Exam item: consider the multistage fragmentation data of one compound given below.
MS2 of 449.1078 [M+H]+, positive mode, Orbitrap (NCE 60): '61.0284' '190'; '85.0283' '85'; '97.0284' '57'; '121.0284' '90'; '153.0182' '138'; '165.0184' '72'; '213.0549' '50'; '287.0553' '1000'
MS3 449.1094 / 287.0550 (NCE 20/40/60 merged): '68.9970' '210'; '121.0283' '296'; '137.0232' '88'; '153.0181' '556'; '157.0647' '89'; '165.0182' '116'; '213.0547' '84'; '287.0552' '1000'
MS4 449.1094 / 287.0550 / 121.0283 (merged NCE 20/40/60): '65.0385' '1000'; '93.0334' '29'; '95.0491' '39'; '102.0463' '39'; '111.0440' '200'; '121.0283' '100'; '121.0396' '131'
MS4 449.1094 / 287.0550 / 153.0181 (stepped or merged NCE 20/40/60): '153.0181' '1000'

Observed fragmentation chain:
C21H21O11+, minus C6H10O5 gives C15H11O6+
From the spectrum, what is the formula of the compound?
C21H20O11
Classify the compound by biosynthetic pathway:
Shikimates and Phenylpropanoids > Flavonoids
Annotation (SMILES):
O=c1c(OC2OC(CO)C(O)C(O)C2O)c(-c2ccc(O)cc2)oc2cc(O)cc(O)c12
Has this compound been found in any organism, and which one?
Camellia sinensis, Phaseolus vulgaris, Ginkgo biloba and 534 more
